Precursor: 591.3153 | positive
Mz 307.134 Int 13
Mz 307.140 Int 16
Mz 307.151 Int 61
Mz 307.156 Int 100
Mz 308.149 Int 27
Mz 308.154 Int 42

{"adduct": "[2M+Na]+", "formula": "C16H20N4O", "precursor_ion": "C32H40N8NaO2+", "instrument": "Bruker timsTOF Pro 2", "collision_energy": "60 eV", "ccs": "241.8"}
